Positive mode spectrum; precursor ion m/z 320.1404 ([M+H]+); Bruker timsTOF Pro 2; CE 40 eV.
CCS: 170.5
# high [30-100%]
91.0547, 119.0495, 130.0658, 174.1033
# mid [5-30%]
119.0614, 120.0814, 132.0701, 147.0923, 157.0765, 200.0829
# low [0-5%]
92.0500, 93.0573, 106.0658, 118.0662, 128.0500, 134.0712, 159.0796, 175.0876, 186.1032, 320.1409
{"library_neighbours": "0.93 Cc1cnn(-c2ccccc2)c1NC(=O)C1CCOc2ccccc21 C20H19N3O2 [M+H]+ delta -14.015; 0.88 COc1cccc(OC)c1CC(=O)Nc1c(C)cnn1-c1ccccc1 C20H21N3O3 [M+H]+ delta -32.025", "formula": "C19H17N3O2", "precursor_ion": "C19H18N3O2+", "name": "N-(4-methyl-1-phenyl-1H-pyrazol-5-yl)-2,3-dihydro-1-benzofuran-3-carboxamide", "smiles": "Cc1cnn(-c2ccccc2)c1NC(=O)C1COc2ccccc21"}
